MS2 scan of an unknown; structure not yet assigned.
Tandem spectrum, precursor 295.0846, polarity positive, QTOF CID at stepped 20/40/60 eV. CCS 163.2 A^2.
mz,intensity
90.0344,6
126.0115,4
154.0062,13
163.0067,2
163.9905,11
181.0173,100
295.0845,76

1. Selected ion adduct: [M+H]+
2. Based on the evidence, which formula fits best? C14H15ClN2O3
3. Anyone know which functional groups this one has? alcohol, benzene ring, pyrimidine, aryl chloride
4. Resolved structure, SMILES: O=c1c2c(Cl)cccc2ncn1CC1(O)CCCOC1
